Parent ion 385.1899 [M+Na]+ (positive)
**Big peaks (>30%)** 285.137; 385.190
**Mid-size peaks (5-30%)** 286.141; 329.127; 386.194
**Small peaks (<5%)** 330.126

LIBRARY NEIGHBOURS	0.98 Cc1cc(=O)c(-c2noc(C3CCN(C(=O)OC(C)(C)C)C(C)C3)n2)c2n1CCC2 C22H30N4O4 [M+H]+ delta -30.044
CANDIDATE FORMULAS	C20H27FN2O3 (+0.3 ppm), C12H29ClF2N6O2 (-0.5 ppm), C17H32Cl2N4 (+0.8 ppm); 41 CHNOPSFCl formulas within 10 ppm
FORMULA	C20H27FN2O3
PRECURSOR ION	C20H27FN2NaO3+
SMILES	CC(C)(C)OC(=O)NC1CCCN(C(=O)C2(c3cccc(F)c3)CC2)C1
INSTRUMENT	Bruker timsTOF Pro 2
COLLISION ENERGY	20/40/60 eV combined
CCS	198.3
